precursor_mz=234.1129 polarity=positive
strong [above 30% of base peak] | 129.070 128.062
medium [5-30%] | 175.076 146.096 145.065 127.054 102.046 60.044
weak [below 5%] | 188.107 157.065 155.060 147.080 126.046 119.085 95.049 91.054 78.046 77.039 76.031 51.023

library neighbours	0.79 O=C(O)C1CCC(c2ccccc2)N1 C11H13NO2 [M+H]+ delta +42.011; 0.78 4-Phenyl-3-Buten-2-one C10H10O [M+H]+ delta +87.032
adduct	[M+H]+
formula	C13H15NO3
smiles	CC(=O)NC1(C(=O)O)CCCc2ccccc21
instrument	Orbitrap ID-X, MSn scans merged into one pseudo-MS2
collision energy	stepped or merged NCE 15/20/40/60
